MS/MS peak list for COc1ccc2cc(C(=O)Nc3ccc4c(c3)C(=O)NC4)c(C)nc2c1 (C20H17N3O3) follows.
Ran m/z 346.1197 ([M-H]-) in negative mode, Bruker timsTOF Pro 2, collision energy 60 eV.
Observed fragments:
330.088 = 6%
287.083 = 19%
286.075 = 3%
257.071 = 2%
173.036 = 3%
157.053 = 100%
156.046 = 14%
131.037 = 8%
129.059 = 2%
118.030 = 7%
